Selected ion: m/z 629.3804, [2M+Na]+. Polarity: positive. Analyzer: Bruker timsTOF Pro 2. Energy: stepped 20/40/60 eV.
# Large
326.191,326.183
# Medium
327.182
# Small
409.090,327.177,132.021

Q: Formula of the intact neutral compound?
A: C17H25N3O2
Q: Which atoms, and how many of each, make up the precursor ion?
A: C34H50N6NaO4+
Q: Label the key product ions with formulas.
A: 326.183 C17H25N3NaO2+
Q: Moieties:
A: amide, tertiary amine, benzene ring, piperidine
Q: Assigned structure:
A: CCc1cccc(NC(=O)CN2CCCC(C(=O)NC)C2)c1
